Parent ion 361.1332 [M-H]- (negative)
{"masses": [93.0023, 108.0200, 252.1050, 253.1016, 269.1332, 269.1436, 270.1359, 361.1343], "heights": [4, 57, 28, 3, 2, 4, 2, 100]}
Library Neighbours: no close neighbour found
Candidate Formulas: C13H26F3N2O2PS (0.0 ppm), C17H22N4O3S (-2.2 ppm), C12H19F5N4O3 (+7.6 ppm), C9H27ClN8OS2 (-9.1 ppm); 98 CHNOPSFCl formulas within 10 ppm
Formula: C17H22N4O3S
Fragments: 253.1016 C12H17N2O2S-, 252.1050 C13H18NO2S-, 108.0200 C4H2N3O-, 93.0023 C2H5O2S-
Groups: amide; sulfonamide; benzene ring; piperidine; pyrazole
Smiles: CCS(=O)(=O)N1CCC(C(=O)Nc2cn[nH]c2)(c2ccccc2)CC1
Instrument: Bruker timsTOF Pro 2
Collision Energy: 20 eV
Ccs: 196.9
